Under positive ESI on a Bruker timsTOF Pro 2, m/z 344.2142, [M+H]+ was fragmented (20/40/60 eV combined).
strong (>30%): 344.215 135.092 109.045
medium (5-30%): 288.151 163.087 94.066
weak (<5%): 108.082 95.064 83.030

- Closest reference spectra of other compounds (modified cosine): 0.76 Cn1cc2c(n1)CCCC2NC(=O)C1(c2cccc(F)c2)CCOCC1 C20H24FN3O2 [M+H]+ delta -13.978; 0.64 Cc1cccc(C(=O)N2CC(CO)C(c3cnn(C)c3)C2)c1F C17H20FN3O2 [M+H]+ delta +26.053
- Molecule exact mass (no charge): 343.2060
- Based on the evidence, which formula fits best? C20H26FN3O
- Which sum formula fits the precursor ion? C20H27FN3O+
- Fragmentation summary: 288.151 C16H19FN3O+, 163.087 C9H11N2O+, 109.045 C7H6F+
- Calc. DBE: 9
- Predicted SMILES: Cn1ncc2c1CC(C(=O)N(Cc1cccc(F)c1)C(C)(C)C)CC2
